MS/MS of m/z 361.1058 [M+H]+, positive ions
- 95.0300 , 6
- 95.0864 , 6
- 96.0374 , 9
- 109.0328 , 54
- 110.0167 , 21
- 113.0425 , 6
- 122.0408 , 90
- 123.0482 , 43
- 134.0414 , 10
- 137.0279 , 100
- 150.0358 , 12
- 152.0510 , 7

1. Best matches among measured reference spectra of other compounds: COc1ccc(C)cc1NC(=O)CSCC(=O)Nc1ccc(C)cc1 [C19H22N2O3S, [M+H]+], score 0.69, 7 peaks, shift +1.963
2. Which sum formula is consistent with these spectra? C15H21FN2O3S2
3. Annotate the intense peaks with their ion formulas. 152.0510 C8H7FNO+, 150.0358 C8H5FNO+, 134.0414 C8H5FN+, 122.0408 C7H5FN+, 96.0374 C6H5F+
4. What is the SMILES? c1(NS(C)(=O)=O)ccc(F)cc1C(=O)N1CCSC(C(C)C)C1
5. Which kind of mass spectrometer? Bruker timsTOF Pro 2
6. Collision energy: 60 eV
7. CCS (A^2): 177.2
